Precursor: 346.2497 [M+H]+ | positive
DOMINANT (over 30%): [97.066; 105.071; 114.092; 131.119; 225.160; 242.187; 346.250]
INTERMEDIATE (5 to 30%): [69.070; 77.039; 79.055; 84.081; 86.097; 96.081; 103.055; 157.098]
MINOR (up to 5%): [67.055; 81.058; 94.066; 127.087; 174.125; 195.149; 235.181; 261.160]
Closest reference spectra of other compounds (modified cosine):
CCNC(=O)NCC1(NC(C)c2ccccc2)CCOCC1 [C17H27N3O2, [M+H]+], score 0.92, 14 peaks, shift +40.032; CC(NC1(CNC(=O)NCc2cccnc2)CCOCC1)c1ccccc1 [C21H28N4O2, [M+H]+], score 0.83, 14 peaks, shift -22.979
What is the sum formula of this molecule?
C20H31N3O2
Which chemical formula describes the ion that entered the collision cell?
C20H32N3O2+
Annotate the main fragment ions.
242.187 C12H24N3O2+; 131.119 C6H15N2O+; 105.071 C8H9+
Informative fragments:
77.039 = phenyl
Structure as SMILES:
CC(NC1(CNC(=O)NC(C)C2CC2)CCOCC1)c1ccccc1
MS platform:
Bruker timsTOF Pro 2
CE:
20/40/60 eV combined
CCS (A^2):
188.8
